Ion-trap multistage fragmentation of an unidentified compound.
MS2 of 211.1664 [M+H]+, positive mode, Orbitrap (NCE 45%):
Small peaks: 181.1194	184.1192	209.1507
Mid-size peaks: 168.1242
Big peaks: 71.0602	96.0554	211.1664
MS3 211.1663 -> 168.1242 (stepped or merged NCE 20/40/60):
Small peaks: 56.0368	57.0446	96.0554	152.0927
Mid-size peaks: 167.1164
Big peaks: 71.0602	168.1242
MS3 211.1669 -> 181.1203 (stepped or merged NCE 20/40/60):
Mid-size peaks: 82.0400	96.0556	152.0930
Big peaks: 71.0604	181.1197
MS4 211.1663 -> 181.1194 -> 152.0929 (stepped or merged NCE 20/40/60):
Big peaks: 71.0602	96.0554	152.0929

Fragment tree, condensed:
C9H19N6+ -(C2H5N)-> C7H14N5+
C9H19N6+ -(C2H6)-> C7H13N6+ -(CH3N)-> C6H10N5+
Q: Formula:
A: C9H18N6
Q: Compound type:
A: Organonitrogen compounds / Amines
Q: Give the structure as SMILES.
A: CN(C)c1nc(N(C)C)nc(N(C)C)n1
Q: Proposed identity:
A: altretamine
